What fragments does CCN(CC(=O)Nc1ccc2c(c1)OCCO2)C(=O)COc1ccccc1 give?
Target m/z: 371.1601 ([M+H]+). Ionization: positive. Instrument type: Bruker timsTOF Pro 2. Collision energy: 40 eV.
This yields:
>30% at m/z 107.051 [C7H7O+].
5-30% at m/z 77.039 [C6H5+], 79.056 [C6H7+], 164.107.
<5% at m/z 305.072 [C18H11NO4+].
CCS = 271.9
